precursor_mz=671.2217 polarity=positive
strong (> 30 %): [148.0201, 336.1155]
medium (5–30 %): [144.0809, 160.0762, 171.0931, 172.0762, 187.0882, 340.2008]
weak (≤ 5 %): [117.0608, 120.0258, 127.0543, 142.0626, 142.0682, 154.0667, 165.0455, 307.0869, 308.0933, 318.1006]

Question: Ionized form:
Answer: [2M+H]+
Question: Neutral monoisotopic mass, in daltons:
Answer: 335.1070
Question: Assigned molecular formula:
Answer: C19H14FN3O2
Question: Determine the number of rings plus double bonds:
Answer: 14
Question: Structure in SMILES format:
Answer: N#Cc1cc(C(=O)N2CCC3(C2)C(=O)Nc2ccccc23)ccc1F
Question: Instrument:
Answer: Bruker timsTOF Pro 2
Question: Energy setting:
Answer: 60 eV
Question: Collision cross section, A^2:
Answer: 256.7
